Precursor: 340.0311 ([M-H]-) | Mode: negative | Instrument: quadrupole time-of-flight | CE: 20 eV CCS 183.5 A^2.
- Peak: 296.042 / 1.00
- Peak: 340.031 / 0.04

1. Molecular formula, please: C14H15NO5S2
2. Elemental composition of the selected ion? C14H14NO5S2-
3. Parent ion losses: CO2 (carbon dioxide) to 296.042
4. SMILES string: O=C(O)CC1COCCN1S(=O)(=O)c1csc2ccccc12
5. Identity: 2-[4-(1-benzothiophene-3-sulfonyl)morpholin-3-yl]acetic acid
